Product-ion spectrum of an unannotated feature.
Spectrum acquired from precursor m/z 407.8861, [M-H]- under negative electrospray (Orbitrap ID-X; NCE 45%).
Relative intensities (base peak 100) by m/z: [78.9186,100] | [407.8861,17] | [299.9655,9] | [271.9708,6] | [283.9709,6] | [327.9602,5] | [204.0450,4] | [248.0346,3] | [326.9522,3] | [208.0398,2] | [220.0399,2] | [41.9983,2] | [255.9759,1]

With [M-H]- as the ion type, we get M = 407.8861 + 1.0073 = 408.8934.
The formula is C15H9Br2NO3 (-3.8 ppm, RDBE 11).
What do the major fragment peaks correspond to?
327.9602 C15H7BrNO3-, loss of hydrogen bromide (BrH)
299.9655 C14H7BrNO2-, loss of CHBrO
283.9709 C14H7BrNO-, loss of CHBrO2
271.9708 C13H7BrNO-, loss of C2HBrO2
248.0346 C15H6NO3-, loss of Br2H2
204.0450 C14H6NO-, loss of CH2Br2O2
78.9186 Br-, loss of C15H8BrNO3; bromide
Record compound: LC3-mHTT-IN-AN1 [C15H9Br2NO3] O=C1Nc2ccc(Br)cc2C1=Cc1cc(O)c(O)c(Br)c1
